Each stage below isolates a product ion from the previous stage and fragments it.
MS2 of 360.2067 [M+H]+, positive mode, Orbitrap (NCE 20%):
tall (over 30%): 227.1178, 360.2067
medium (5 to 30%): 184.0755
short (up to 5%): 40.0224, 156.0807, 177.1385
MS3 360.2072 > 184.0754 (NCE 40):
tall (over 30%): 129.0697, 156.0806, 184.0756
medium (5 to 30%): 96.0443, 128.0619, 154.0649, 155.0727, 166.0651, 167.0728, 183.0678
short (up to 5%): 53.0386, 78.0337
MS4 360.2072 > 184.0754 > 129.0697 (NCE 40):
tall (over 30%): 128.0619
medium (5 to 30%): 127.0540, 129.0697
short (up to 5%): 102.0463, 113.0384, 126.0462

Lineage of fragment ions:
C23H26N3O+ -(C11H16N2)-> C12H10NO+ -(C2HNO)-> C10H9+
1. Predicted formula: C23H25N3O
2. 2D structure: O=C(Cc1cccn1-c1ccccc1)NCCN1CCc2ccccc2C1
3. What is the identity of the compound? 2-(1-PHENYL-1H-PYRROL-2-YL)-N-[2-(1,2,3,4-TETRAHYDROISOQUINOLIN-2-YL)ETHYL]ACETAMIDE
